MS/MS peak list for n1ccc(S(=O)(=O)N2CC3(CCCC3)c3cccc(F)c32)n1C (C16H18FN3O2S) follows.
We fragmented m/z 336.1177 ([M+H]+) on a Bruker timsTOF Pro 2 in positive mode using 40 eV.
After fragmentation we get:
81.046 4
82.053 5 C4H6N2+
83.061 27 C4H7N2+
109.045 3 C7H6F+
124.056 6 C7H7FN+
147.023 28
148.056 100 C9H7FN+
161.064 13
162.072 15 C10H9FN+
170.097 4 C12H12N+
175.080 7
190.103 62 C12H13FN+
Collision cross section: 175.1
